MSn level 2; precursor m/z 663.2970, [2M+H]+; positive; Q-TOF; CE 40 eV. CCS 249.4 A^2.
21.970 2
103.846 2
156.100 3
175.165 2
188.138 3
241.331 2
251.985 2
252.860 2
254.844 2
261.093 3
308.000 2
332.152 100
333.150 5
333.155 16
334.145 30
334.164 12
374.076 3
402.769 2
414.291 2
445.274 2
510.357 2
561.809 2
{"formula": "C18H22ClN3O"}
